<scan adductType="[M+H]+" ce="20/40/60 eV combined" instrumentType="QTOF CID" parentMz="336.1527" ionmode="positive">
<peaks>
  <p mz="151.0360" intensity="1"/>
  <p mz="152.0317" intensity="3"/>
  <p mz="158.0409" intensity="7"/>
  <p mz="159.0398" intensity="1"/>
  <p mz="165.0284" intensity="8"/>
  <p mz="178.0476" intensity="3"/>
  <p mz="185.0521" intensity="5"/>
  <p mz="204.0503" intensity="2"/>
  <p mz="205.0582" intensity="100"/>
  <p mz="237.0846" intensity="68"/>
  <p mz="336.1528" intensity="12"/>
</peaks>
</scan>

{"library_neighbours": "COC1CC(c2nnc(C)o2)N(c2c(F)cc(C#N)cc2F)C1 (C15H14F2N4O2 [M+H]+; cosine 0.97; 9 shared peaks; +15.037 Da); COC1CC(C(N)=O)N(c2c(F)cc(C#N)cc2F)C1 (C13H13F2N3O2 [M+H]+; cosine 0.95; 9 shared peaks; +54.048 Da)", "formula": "C17H19F2N3O2", "fragments": "237.0846 C12H11F2N2O+; 205.0582 C11H7F2N2+; 165.0284 C8H3F2N2+; 152.0317 C8H4F2N+", "groups": "amide; methoxy; aniline nitrogen; nitrile; benzene ring; pyrrolidine; aryl fluoride", "smiles": "COC1CC(C(=O)N2CCCC2)N(c2c(F)cc(C#N)cc2F)C1"}
